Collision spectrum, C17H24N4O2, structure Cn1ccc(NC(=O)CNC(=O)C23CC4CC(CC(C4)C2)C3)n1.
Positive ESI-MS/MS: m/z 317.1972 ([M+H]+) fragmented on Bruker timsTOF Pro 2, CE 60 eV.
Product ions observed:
strong (>30%): 135.1173 [C10H15+]
medium (5-30%): 77.0389 79.0544 [C6H7+] 93.0701 [C7H9+] 98.0716 [C4H8N3+] 107.0859 [C8H11+]
weak (<5%): 81.0700 [C6H9+] 91.0545
CCS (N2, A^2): 182.7
